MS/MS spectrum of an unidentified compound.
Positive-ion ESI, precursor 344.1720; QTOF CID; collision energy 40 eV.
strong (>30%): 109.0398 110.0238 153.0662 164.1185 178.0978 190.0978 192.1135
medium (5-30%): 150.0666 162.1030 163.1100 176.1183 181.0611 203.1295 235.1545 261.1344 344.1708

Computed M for [M+H]+: 344.1720 - 1.0073 = 343.1647
The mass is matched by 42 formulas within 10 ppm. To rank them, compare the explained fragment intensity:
C17H21N5O3 +0.8 ppm, 100%
C12H22ClN9O +3.3 ppm, 100%
C11H22N9O2P +3.8 ppm, 100%
C15H26N3O4P -4.0 ppm, 100%
C14H22FN5O4 -2.5 ppm, 96%
Parsimony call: C17H21N5O3 (+0.8 ppm, RDBE 10) beats C12H22ClN9O, which covers the fragments equally but needs more heteroatom kinds.
Given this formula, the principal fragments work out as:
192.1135 C10H14N3O+, loss of C7H8N2O2
190.0978 C10H12N3O+, loss of C7H10N2O2
178.0978 C9H12N3O+, loss of C8H10N2O2
164.1185 C9H14N3+, loss of C8H8N2O3
153.0662 C7H9N2O2+, loss of C10H13N3O
110.0238 C5H4NO2+, loss of C12H18N4O
109.0398 C5H5N2O+, loss of C12H17N3O2
Fragment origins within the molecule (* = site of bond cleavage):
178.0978 *OC(*)c1ccnc(N2CCCC2)n1
164.1185 *C(*)c1ccnc(N2CCCC2)n1
110.0238 *C(=O)c1cc(C)on1
Identified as Cc1cc(C(=O)N2CCOC(c3ccnc(N4CCCC4)n3)C2)no1 (molecular formula C17H21N5O3).
